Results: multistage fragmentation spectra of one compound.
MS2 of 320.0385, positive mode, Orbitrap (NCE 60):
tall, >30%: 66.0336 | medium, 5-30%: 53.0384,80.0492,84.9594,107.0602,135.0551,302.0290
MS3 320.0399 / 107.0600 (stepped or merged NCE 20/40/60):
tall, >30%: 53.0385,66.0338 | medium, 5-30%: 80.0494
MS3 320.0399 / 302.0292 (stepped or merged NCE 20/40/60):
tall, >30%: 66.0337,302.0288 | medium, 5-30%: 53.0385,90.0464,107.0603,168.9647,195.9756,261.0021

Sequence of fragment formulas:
C14H15BrN3O+, minus C8H8BrNO gives C6H7N2+
C14H15BrN3O+, minus H2O gives C14H13BrN3+
Selected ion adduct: [M+H]+
What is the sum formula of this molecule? C14H14BrN3O
Give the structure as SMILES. Cc1cc(NC(=O)c2ncnc(C)c2C)ccc1Br
Proper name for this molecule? N-(4-Bromo-3-methylphenyl)-5,6-dimethylpyrimidine-4-carboxamide
